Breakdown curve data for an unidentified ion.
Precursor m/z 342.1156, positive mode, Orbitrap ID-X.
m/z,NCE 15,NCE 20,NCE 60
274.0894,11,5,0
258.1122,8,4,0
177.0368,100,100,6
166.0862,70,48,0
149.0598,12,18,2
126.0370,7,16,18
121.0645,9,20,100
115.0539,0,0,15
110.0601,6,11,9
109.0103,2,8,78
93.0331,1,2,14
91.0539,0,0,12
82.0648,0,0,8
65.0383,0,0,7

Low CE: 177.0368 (C10H9OS+) most intense. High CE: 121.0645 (C8H9O+) most intense.
{"adduct": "[M+H]+", "formula": "C19H19NO3S", "smiles": "COc1cccc(CC(=O)NCC(c2ccco2)c2cccs2)c1", "name": "N-[2-(furan-2-yl)-2-(thiophen-2-yl)ethyl]-2-(3-methoxyphenyl)acetamide"}
